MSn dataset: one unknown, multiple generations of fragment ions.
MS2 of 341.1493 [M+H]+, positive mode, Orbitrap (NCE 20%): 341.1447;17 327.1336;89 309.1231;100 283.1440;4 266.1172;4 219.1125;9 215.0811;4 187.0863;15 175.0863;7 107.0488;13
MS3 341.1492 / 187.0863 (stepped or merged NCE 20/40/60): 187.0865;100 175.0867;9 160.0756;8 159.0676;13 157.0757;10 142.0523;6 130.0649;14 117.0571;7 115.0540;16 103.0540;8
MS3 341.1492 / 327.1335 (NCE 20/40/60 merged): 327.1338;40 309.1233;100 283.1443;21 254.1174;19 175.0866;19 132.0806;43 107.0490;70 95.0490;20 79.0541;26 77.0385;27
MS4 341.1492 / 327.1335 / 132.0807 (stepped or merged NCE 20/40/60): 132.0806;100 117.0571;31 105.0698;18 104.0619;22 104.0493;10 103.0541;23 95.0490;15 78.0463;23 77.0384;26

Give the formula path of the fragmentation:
C19H21N2O4+, minus C8H10O3 gives C11H11N2O+
C19H21N2O4+, minus CH2 gives C18H19N2O4+, minus C9H9NO4 gives C9H10N+
{"formula": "C19H20N2O4", "smiles": "COC(=O)N1CCc2ccc(NC(=O)COc3ccccc3)cc2C1"}
